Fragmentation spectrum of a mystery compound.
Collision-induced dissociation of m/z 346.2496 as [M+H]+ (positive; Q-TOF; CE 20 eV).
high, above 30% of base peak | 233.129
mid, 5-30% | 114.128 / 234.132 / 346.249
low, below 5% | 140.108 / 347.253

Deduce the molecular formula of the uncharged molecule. C20H31N3O2. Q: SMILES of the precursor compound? CCC1CC(C)CN1C(=O)NCC1CCN(c2ccccc2OC)C1.
